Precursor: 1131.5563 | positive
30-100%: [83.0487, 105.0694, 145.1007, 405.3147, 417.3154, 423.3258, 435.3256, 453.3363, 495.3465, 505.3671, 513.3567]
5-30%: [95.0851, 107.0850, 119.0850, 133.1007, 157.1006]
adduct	[M+H]+
formula	C55H86O24
precursor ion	C55H87O24+
class	Prenol lipids / Terpene glycosides
np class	Terpenoids / Triterpenoids / Oleanane triterpenoids
name	beta-Escin
smiles	CC=C(C)C(=O)OC1C(OC(C)=O)C2(CO)C(O)CC3(C)C(=CCC4C5(C)CCC(OC6OC(C(=O)O)C(OC7OC(CO)C(O)C(O)C7O)C(O)C6OC6OC(CO)C(O)C(O)C6O)C(C)(CO)C5CCC43C)C2CC1(C)C
instrument	Orbitrap ID-X
collision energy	NCE 15/20/60 merged
